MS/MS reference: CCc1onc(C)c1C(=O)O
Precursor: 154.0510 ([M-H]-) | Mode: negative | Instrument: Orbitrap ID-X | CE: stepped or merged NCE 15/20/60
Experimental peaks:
- large: 69.0342, 110.0609
- medium: 41.0029, 65.9981, 92.0503, 95.0374, 154.0508
- small: 53.0392, 54.0345
